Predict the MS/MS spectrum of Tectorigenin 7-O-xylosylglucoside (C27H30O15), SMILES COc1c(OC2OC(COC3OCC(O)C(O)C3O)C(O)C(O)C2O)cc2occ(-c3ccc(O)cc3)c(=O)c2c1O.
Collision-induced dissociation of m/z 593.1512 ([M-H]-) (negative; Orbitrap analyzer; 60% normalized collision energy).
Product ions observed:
strong (>30%): 284.033 [C15H8O6-]
medium (5-30%): 299.056 [C16H11O6-]
weak (<5%): 283.025 [C15H7O6-] 240.042 [C14H8O4-]
